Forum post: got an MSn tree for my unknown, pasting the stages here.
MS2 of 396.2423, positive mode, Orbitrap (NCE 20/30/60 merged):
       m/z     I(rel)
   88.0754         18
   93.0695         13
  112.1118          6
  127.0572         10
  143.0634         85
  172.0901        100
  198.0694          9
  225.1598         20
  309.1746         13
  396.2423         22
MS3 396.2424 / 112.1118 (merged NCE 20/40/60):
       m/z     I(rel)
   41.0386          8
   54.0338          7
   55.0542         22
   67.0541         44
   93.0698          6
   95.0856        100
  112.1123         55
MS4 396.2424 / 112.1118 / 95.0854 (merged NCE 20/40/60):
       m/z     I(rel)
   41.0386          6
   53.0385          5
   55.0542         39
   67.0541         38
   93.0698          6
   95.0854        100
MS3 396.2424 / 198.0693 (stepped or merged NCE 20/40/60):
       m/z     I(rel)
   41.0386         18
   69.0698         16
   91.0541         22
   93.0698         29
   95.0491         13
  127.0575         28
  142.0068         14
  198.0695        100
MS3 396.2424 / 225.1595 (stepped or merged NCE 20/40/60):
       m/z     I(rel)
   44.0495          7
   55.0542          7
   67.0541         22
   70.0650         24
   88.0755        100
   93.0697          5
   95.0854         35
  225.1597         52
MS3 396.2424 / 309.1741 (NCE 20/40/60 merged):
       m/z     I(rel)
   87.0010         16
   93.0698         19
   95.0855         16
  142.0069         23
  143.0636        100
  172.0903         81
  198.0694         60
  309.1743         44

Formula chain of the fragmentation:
C19H34N5O2S+, minus C12H20N4O2S gives C7H14N+, minus H3N gives C7H11+
C19H34N5O2S+, minus C11H22N2O gives C8H12N3OS+
C19H34N5O2S+, minus C7H13N3S gives C12H21N2O2+
C19H34N5O2S+, minus C4H9NO gives C15H25N4OS+
Precursor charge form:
[M+H]+
Top-ranked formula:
C19H33N5O2S
Identify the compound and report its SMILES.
CC(C)(C)c1nnc(CNC(=O)NCC2(N3CCOCC3)CCCCC2)s1
